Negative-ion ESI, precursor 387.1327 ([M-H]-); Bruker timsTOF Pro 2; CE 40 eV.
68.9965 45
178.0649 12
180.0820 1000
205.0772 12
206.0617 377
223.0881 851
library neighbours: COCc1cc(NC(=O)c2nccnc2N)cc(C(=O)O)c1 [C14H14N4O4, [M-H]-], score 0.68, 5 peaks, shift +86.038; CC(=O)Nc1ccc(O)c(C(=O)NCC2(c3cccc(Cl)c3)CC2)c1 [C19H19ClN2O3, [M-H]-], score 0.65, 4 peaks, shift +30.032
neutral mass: 388.1399
formula: C21H19F3N2O2
precursor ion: C21H18F3N2O2-
fragments: 223.0881 C14H11N2O-, 206.0617 C14H8NO-, 180.0820 C13H10N-, 68.9965 CF3-
smiles: O=C(Cc1cccc2c1[nH]c1ccccc12)N1CC2CC1CC2(O)C(F)(F)F
